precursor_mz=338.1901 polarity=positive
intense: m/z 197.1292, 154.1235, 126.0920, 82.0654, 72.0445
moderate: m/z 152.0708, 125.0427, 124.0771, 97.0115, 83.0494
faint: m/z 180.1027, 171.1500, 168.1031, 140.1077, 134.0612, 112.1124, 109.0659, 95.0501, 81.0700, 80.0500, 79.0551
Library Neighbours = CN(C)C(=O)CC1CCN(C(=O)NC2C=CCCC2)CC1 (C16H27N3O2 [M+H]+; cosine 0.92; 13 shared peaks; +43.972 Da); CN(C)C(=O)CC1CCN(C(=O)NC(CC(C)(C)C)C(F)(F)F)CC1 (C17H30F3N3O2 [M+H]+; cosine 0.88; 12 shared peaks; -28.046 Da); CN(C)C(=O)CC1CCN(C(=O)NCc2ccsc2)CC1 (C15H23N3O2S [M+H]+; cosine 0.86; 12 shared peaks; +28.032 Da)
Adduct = [M+H]+
Neutral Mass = 337.1824
Formula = C17H27N3O2S
Fragments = 154.1235 C9H16NO+, 126.0920 C7H12NO+, 72.0445 C3H6NO+
Smiles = CC(Cc1cccs1)NC(=O)N1CCC(CC(=O)N(C)C)CC1
Instrument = Bruker timsTOF Pro 2
Collision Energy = 40 eV
Ccs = 175.6
